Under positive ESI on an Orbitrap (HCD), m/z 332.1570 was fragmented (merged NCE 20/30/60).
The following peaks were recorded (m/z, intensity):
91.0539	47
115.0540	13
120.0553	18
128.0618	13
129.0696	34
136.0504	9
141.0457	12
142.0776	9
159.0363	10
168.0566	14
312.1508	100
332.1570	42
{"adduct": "[M+H]+", "formula": "C18H19F2N3O", "smiles": "Cn1cc(C(=O)N2CC3(CC(c4ccccc4)C3)C2)c(C(F)F)n1"}
